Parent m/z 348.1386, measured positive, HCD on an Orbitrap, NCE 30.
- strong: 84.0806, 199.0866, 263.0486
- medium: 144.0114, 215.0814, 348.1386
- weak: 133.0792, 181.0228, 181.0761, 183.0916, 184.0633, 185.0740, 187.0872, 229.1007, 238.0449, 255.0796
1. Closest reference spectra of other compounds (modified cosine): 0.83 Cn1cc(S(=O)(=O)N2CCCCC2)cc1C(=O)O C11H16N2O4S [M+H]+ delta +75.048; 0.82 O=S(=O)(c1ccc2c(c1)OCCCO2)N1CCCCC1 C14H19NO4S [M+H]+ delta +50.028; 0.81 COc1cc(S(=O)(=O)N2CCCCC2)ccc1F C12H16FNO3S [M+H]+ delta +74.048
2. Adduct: [M+H]+
3. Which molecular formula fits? C17H21N3O3S
4. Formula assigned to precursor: C17H22N3O3S+
5. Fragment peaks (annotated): 263.0486 C12H11N2O3S+, 199.0866 C12H11N2O+, 84.0806 C5H10N+
6. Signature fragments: 84.0806 = tetrahydropyridinium (piperidine type)
7. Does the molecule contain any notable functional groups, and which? amide; sulfonamide; benzene ring; piperidine
8. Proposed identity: 1-METHYL-N-PHENYL-4-(PIPERIDINE-1-SULFONYL)-1H-PYRROLE-2-CARBOXAMIDE
9. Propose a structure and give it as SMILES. Cn1cc(S(=O)(=O)N2CCCCC2)cc1C(=O)Nc1ccccc1
